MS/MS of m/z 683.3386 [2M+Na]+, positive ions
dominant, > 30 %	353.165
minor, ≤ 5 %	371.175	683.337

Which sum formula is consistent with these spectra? C19H23FN2O2. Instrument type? Bruker timsTOF Pro 2. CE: 20 eV. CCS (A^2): 269.3.
